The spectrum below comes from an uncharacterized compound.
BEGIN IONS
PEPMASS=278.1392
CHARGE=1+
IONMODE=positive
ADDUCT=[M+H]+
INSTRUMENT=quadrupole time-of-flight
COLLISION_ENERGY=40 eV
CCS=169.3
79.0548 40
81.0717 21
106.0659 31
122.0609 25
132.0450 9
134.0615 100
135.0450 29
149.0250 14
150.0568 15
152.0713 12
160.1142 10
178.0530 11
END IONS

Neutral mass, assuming [M+H]+: 278.1392 - 1.0073 = 277.1319 Da.
A 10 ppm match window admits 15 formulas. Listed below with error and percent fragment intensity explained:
C15H19NO4 +1.9 ppm, 100%
C13H16FN5O -7.1 ppm, 95%
C6H18F3N7S +8.2 ppm, 62%
C15H20ClN3 -9.6 ppm, 74%
Chosen: C15H19NO4. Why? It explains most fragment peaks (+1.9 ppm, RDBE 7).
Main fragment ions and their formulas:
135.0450 C8H7O2+, loss of C7H13NO2
134.0615 C8H8NO+, loss of C7H12O3
122.0609 C7H8NO+, loss of C8H12O3
106.0659 C7H8N+, loss of C8H12O4
79.0548 C6H7+, loss of C9H13NO4
Spectrum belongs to 2-methyl-4-(2-methyloxane-4-amido)benzoic acid (C15H19NO4); structure given as c1cc(C(=O)O)c(C)cc1NC(=O)C1CCOC(C)C1.
